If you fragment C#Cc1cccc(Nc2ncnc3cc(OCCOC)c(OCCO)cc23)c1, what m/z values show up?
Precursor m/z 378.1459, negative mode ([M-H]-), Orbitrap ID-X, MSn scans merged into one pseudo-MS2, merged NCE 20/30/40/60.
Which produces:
133.0168:7 134.0246:36 141.0457:10[C9H5N2-] 191.0611:8 218.0717:13 219.0558:9 246.0663:63[C15H8N3O-] 247.0742:18 273.0534:7 274.0612:97[C16H8N3O2-] 275.0691:33 276.0767:66[C16H10N3O2-] 302.0922:60[C18H12N3O2-] 333.1104:43 334.1181:39[C19H16N3O3-] 378.1440:100[C21H20N3O4-]
